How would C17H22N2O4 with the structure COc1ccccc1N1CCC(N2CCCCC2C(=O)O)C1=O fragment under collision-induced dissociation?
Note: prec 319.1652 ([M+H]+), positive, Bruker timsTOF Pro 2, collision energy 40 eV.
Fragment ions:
strong (>30%): 136.0765 [C8H10NO+] 273.1602 [C16H21N2O2+]
medium (5-30%): 82.0658 [C5H8N+] 83.0736 [C5H9N+] 84.0815 [C5H10N+] 110.0970 [C7H12N+] 112.1127 [C7H14N+] 120.0451 [C7H6NO+] 121.0529 [C7H7NO+] 156.1026 [C8H14NO2+] 162.0922 [C10H12NO+] 245.1291 [C14H17N2O2+] 245.1659 [C15H21N2O+]
weak (<5%): 130.0660 [C9H8N+] 134.0608 [C8H8NO+] 190.0867 [C11H12NO2+]
